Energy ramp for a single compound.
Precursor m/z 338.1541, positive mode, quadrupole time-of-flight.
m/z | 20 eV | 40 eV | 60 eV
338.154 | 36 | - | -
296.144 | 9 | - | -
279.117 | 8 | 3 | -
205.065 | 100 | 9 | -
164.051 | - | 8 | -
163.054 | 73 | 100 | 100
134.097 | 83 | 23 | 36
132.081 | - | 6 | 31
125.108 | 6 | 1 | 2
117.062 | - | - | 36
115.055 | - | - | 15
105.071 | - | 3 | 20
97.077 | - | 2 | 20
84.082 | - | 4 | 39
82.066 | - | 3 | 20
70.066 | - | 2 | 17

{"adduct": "[M+H]+", "fragments": "134.097 C9H12N+, 132.081 C9H10N+, 115.055 C9H7+, 105.071 C8H9+, 97.077 C5H9N2+, 84.082 C5H10N+, 82.066 C5H8N+, 70.066 C4H8N+", "formula": "C16H23N3O3S", "smiles": "CC(=O)NC1CCCN(S(=O)(=O)N2CCc3ccccc3C2)C1"}
